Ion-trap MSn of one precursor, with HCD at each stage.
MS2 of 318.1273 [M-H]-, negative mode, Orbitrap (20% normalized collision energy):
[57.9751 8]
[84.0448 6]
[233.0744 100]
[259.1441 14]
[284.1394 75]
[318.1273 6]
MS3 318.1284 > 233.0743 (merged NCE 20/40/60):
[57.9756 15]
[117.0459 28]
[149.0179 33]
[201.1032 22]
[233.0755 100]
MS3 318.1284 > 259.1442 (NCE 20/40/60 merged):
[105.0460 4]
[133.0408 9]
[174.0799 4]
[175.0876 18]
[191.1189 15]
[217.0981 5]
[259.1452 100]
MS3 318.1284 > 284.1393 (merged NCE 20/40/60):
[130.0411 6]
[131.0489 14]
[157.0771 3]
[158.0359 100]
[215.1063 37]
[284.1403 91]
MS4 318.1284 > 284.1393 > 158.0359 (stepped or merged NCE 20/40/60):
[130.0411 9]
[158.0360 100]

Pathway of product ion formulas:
C16H20N3O2S- -(C4H7NO)-> C12H13N2OS-
C16H20N3O2S- -(CHNS)-> C15H19N2O2-
C16H20N3O2S- -(H2S)-> C16H18N3O2-
Formula: C16H21N3O2S. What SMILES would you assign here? CC(C)CC(=O)Nc1ccc(NC(=S)NC(=O)C2CC2)cc1.
